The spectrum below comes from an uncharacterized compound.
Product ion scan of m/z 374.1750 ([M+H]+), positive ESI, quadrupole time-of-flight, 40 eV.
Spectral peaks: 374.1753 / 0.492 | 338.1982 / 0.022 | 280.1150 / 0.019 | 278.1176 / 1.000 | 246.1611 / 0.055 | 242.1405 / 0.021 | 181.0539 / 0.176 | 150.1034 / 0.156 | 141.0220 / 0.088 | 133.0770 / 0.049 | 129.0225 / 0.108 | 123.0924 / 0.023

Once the [M+H]+ adduct is accounted for, M = 374.1750 - 1.0073 = 373.1677 Da.
74 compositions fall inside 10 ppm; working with C19H24ClN5O (+2.1 ppm; RDBE 10).
Given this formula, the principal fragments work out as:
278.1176 C13H17ClN5+, loss of C6H8O
181.0539 C9H10ClN2+, loss of C10H15N3O
150.1034 C8H12N3+, loss of C11H13ClN2O
141.0220 C6H6ClN2+, loss of C13H19N3O
129.0225 C5H6ClN2+, loss of C14H19N3O
Fragment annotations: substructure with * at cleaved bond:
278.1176 *Nc1c[nH]nc1C1CCCN(c2ccncc2Cl)C1
181.0539 *CCCN(C*)c1ccncc1Cl
150.1034 *c1c[nH]nc1C1CCCN(*)C1
129.0225 *N(*)c1ccncc1Cl
Formula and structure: C19H24ClN5O; O=C(Nc1c[nH]nc1C1CCCN(c2ccncc2Cl)C1)C1CCCC1
